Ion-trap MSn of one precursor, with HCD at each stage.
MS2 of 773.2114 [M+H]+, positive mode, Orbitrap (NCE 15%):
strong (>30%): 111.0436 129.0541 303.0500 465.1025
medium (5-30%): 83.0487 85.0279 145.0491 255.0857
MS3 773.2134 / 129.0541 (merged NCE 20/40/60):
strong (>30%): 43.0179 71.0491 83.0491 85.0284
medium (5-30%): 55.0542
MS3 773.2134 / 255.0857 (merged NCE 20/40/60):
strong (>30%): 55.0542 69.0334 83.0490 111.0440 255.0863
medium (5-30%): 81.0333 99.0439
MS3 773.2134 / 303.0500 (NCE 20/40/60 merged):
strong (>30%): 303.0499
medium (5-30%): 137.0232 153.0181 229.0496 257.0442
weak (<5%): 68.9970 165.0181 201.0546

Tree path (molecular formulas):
C33H41O21+, minus C27H32O18 gives C6H9O3+
C33H41O21+, minus C21H26O15 gives C12H15O6+
C33H41O21+, minus C18H30O14 gives C15H11O7+
Formula	C33H40O21
Class	Flavonoids / Flavonoid glycosides
Smiles	CC1OC(Oc2c(-c3ccc(O)c(O)c3)oc3cc(OC4OC(CO)C(O)C(O)C4O)cc(O)c3c2=O)C(O)C(O)C1OC1OC(CO)C(O)C(O)C1O
